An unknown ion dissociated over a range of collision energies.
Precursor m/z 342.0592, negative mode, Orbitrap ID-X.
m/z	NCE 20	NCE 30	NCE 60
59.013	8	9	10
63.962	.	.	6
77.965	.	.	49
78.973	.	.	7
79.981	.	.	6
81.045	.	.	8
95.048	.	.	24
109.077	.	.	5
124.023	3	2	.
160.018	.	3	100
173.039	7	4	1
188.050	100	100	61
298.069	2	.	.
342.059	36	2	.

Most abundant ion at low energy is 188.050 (C6H10N3O2S-); at high energy it is 160.018 (C4H6N3O2S-).
1. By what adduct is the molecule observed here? [M-H]-
2. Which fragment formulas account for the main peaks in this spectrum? 188.050 C6H10N3O2S-; 160.018 C4H6N3O2S-; 77.965 NO2S-
3. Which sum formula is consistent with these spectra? C13H17N3O4S2
4. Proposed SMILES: CCn1cc(S(=O)(=O)NC(CC(=O)O)c2ccsc2)nc1C
